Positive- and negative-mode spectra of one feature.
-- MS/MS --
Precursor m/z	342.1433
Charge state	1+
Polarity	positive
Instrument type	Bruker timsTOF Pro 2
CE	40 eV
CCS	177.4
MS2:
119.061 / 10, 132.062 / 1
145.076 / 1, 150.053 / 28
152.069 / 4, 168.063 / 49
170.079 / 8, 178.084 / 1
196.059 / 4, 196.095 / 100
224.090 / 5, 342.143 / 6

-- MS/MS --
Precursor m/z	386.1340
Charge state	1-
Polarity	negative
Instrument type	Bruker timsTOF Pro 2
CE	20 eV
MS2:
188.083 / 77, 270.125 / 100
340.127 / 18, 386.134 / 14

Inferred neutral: 341.1360 from 342.1433 as [M+H]+, 341.1358 from 386.1340 as [M+HCOO]-
{"formula": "C16H18F3N3O2", "fragments": "from the [M+H]+ precursor, 224.090 C9H13F3NO2+, 196.095 C8H13F3NO+, 170.079 C6H11F3NO+, 168.063 C6H9F3NO+, 150.053 C6H7F3N+", "smiles": "CC(C(=O)N1CCC(O)(C(F)(F)F)CC1)n1cnc2ccccc21", "name": "2-(1H-1,3-benzodiazol-1-yl)-1-[4-hydroxy-4-(trifluoromethyl)piperidin-1-yl]propan-1-one"}
